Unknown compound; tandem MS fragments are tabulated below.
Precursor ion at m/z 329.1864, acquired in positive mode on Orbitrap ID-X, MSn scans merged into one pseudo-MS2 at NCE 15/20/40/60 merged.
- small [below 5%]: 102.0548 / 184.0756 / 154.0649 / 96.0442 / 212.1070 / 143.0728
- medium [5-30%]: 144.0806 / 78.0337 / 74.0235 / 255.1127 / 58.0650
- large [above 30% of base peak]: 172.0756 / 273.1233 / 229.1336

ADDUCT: [M+H]+
NEUTRAL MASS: 328.1787
PRECURSOR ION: C19H25N2O3+
FRAGMENTS: 273.1233 C15H17N2O3+; 255.1127 C15H15N2O2+; 229.1336 C14H17N2O+; 172.0756 C11H10NO+; 144.0806 C10H10N+; 78.0337 C5H4N+; 74.0235 C2H4NO2+; 58.0650 C3H8N+
FORMULA: C19H24N2O3
RDBE: 9
SMILES: CC(C)(C)OC(=O)NCCCOc1ccc(-c2ccccn2)cc1
